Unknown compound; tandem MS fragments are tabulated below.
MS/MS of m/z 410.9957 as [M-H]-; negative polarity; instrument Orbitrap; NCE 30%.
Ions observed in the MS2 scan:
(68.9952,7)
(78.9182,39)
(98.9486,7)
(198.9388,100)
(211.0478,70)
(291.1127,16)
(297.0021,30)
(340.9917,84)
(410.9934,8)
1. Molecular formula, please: C17H12BrF3N2O2
2. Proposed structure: O=C(c1ccccc1)N1N=C(c2cccc(Br)c2)CC1(O)C(F)(F)F
3. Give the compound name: 1-benzoyl-3-(3-bromophenyl)-5-(trifluoromethyl)-4,5-dihydro-1H-pyrazol-5-ol
